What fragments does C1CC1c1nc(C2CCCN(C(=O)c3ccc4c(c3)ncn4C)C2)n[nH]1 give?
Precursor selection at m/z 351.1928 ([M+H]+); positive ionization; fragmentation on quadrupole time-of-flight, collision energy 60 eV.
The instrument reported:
77.0393 -- 0.02 (C6H5+) / 90.0345 -- 0.08 (C6H4N+) / 104.0502 -- 0.09 / 116.0376 -- 0.13 (C7H4N2+) / 131.0609 -- 1.00 (C8H7N2+) / 149.0714 -- 0.03 / 159.0582 -- 0.63 (C9H7N2O+)
